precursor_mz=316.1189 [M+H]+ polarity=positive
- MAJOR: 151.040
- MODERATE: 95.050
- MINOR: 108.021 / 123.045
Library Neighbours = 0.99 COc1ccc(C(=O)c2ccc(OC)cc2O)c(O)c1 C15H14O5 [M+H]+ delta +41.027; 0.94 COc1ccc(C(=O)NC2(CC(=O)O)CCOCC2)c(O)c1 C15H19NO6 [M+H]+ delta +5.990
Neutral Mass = 315.1107
Candidate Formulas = C13H13F4N5 (+2.9 ppm), C17H17NO5 (+3.0 ppm), C7H16ClF2N9O (-5.8 ppm), C16H18N3O2P (-6.5 ppm); 42 CHNOPSFCl formulas within 10 ppm
Formula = C17H17NO5
Fragments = 151.040 C8H7O3+; 95.050 C6H7O+
Smiles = COc1ccc(C(=O)NCC2COc3ccccc3O2)c(O)c1
Instrument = Bruker timsTOF Pro 2
Collision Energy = 40 eV
Ccs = 169.8
